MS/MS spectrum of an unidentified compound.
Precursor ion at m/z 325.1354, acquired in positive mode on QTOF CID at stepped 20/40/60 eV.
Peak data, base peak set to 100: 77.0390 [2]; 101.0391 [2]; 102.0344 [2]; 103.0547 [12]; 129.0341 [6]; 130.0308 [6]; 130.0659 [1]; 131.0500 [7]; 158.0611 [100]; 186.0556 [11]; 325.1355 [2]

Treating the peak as [M+H]+ leaves a neutral of 325.1354 - 1.0073 = 324.1281 Da.
50 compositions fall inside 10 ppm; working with C19H17FN2O2 (+2.2 ppm; RDBE 12).
Which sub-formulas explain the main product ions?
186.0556 C11H8NO2+, loss of C8H10FN
103.0547 C8H7+, loss of C11H11FN2O2
Fragment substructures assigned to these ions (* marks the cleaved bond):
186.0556 *C(=O)CN1C(=C)c2ccccc2C1=O
Conclusion: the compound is C=C1c2ccccc2C(=O)N1CC(=O)NCCc1cccc(F)c1, formula C19H17FN2O2.
